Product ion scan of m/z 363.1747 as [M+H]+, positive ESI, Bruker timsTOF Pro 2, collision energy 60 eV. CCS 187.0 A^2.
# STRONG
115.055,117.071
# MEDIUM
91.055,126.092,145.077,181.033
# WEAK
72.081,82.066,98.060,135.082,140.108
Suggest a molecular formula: C19H26N2O3S. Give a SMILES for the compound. O=C(C1CCN(S(=O)(=O)c2ccc3c(c2)CCC3)CC1)N1CCCC1.
